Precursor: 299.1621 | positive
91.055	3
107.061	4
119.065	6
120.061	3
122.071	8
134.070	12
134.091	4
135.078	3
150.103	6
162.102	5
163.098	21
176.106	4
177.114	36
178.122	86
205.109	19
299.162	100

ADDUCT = [M+H]+
FORMULA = C15H18N6O
FRAGMENTS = 205.109 C10H13N4O+, 177.114 C9H13N4+, 163.098 C8H11N4+
SMILES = Cc1nccc(C(=O)N2CCc3nnc(N(C)C)cc3C2)n1
NAME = N,N-dimethyl-6-(2-methylpyrimidine-4-carbonyl)-5H,6H,7H,8H-pyrido[4,3-c]pyridazin-3-amine
INSTRUMENT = Bruker timsTOF Pro 2
COLLISION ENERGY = 20/40/60 eV combined
CCS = 174.5
